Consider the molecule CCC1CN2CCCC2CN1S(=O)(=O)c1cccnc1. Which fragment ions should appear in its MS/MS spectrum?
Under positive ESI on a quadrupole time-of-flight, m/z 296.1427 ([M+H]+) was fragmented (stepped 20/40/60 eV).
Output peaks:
70.065 [0.03](C4H8N+) 78.034 [0.03](C5H4N+) 81.057 [0.04](C5H7N+) 82.065 [0.08](C5H8N+) 84.081 [0.94](C5H10N+) 96.081 [0.03](C6H10N+) 124.112 [0.03](C8H14N+) 125.108 [0.08](C7H13N2+) 151.123 [0.05](C9H15N2+) 153.139 [0.05](C9H17N2+) 154.147 [0.05](C9H18N2+) 254.095 [0.02](C11H16N3O2S+) 296.143 [1.00](C14H22N3O2S+)
Ion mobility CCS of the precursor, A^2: 164.4
